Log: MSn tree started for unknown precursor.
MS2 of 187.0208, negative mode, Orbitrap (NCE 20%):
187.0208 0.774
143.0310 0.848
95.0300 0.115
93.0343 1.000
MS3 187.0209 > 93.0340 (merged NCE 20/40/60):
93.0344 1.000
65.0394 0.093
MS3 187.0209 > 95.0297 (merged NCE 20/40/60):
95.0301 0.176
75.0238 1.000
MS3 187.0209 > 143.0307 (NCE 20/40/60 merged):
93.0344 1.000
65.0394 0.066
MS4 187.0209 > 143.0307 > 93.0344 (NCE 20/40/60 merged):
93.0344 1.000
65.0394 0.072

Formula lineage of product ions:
C8H5F2O3- -(C2F2O2)-> C6H5O-
C8H5F2O3- -(C2HFO3)-> C6H4F-
C8H5F2O3- -(CO2)-> C7H5F2O- -(CF2)-> C6H5O-
adduct	[M-H]-
formula	C8H6F2O3
smiles	O=C(O)c1cccc(OC(F)F)c1
name	3-(Difluoromethoxy)benzoic acid
